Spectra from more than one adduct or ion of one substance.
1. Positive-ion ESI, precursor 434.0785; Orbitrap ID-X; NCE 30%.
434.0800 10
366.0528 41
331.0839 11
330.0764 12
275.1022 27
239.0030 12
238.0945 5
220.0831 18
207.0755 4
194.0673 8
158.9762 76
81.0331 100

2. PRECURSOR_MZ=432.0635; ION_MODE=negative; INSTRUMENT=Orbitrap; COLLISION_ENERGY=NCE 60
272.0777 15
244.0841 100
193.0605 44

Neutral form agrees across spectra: 433.0712 from 434.0785 as [M+H]+; 433.0708 from 432.0635 as [M-H]-.
{"formula": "C19H17Cl2N5O3", "fragments": "from the [M-H]- precursor, 272.0777 C12H10N5O3-; 244.0841 C11H10N5O2-; 193.0605 C7H7N5O2-", "smiles": "Cn1c(=O)c2c(nc(NCc3ccco3)n2Cc2ccc(Cl)cc2Cl)n(C)c1=O"}
